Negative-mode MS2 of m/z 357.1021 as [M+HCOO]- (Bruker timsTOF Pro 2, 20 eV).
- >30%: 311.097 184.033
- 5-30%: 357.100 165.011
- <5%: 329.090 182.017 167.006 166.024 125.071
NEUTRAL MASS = 312.1041
FORMULA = C15H18ClFN2O2
RDBE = 7
SMILES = O=C(NC1CCOCC1)NC1CC1c1ccc(Cl)c(F)c1
